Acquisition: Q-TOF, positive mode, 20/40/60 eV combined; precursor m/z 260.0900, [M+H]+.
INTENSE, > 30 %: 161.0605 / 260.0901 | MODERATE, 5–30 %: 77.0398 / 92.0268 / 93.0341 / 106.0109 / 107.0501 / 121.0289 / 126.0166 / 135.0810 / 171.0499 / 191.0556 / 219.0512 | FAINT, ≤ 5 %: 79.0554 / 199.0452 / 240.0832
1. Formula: C12H12F3NO2
2. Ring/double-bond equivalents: 6
3. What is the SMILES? C=CCOc1ccc(C(=O)NCC(F)(F)F)cc1
